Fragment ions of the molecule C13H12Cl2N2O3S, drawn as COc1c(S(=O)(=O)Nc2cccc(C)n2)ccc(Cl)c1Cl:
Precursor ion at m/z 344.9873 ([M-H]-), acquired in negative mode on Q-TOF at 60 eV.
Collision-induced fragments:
# 质荷比;相对强度 %;归属
91.0301;100;C5H3N2-
107.0622;83;C6H7N2-
165.0465;34;
174.9578;17;
174.9623;10;C6H4ClO2S-
179.0131;4;
179.0158;4;
185.9543;18;
193.0395;21;
194.0491;5;
230.0200;10;
264.9938;3;
CCS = 171.7
